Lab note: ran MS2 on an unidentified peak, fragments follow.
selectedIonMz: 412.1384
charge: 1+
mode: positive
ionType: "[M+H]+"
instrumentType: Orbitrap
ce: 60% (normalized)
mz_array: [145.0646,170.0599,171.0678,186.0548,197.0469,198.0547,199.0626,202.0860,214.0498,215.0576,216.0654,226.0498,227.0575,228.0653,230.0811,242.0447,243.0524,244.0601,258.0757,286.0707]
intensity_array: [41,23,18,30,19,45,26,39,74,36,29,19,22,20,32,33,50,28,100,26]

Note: [M+H]+ assumed; M = 412.1384 - 1.0073 = 411.1311 Da.
Candidates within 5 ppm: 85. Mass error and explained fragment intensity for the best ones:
C16H22N5O6P +0.9 ppm, 100%
C20H23F2NO4S -1.1 ppm, 100%
C22H21NO7 -1.7 ppm, 100%
C15H18FN7O6 +2.1 ppm, 100%
Rather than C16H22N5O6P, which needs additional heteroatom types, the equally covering C22H21NO7 is selected (-1.7 ppm, RDBE 13).
Peak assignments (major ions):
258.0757 C14H12NO4+, loss of C8H10O3
243.0524 C13H9NO4+, loss of C9H13O3
214.0498 C12H8NO3+, loss of C10H14O4
198.0547 C12H8NO2+, loss of C10H14O5
145.0646 C10H9O+, loss of C12H13NO6
Answer: C22H21NO7, COC(=O)c1cc(OC)c(OC)cc1NC(=O)c1ccoc1COc1ccccc1
Which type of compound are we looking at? Anilides
